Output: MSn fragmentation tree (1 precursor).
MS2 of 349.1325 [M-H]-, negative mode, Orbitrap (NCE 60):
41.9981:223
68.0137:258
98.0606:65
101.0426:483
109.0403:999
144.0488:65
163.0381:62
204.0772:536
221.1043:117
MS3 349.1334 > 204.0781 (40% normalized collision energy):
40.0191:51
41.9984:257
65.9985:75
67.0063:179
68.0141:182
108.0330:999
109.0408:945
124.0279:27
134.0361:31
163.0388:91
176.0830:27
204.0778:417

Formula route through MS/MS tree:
C16H21N4O3S- -(C6H11NOS)-> C10H10N3O2-
formula	C16H22N4O3S
smiles	Cc1nc(C(=O)N2CCC(NC(=O)C3CCCSC3)C2)cc(=O)[nH]1
